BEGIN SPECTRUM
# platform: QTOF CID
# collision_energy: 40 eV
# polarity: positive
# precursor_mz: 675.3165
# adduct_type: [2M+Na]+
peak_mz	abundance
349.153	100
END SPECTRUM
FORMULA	C19H22N2O3
FRAGMENTS	349.153 C19H22N2NaO3+
